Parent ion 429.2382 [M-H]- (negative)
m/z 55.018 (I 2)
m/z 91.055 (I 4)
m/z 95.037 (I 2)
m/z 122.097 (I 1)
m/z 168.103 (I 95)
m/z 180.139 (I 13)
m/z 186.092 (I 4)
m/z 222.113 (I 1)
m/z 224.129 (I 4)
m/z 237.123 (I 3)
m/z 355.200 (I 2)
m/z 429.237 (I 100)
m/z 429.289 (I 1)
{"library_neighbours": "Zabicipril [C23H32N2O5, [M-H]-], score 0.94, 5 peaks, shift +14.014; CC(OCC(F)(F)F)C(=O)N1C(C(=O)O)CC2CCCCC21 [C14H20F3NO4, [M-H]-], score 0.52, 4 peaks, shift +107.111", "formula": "C24H34N2O5", "precursor_ion": "C24H33N2O5-", "class": "Organic acids and derivatives > Carboxylic acids and derivatives > Amino acids, peptides, and analogues", "smiles": "CCOC(=O)C(CCc1ccccc1)NC(C)C(=O)N1C(C(=O)O)CC2CCCCC21", "name": "trandolapril", "instrument": "Orbitrap ID-X", "collision_energy": "NCE 20/30/60 merged"}
